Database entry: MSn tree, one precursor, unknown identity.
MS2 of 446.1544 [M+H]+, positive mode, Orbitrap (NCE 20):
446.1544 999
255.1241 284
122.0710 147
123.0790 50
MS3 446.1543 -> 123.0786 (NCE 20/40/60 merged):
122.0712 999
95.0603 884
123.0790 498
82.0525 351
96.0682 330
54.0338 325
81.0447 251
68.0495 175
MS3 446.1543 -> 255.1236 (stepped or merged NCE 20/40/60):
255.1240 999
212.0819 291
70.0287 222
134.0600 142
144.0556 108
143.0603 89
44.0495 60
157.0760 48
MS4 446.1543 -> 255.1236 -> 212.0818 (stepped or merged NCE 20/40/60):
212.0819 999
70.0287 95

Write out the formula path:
C20H19F3N7O2+ -(C6H4F3N3O)-> C14H15N4O+ -(C2H5N)-> C12H10N3O+
FORMULA: C20H18F3N7O2
SMILES: CNCc1cc(Oc2ccc3c(ccn3C(=O)Nc3cc(C(F)(F)F)n(C)n3)c2)ncn1
NAME: Acrizanib
